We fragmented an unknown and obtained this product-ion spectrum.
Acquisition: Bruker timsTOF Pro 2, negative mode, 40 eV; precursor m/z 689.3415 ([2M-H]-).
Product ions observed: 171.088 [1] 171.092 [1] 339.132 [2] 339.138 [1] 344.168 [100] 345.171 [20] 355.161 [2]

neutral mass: 345.1740
precursor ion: C40H47F2N2O6-
formula: C20H24FNO3
rdbe: 9
smiles: Cc1cc(F)ccc1-c1ccc(CN2CCCC(CCC(=O)O)C2)o1
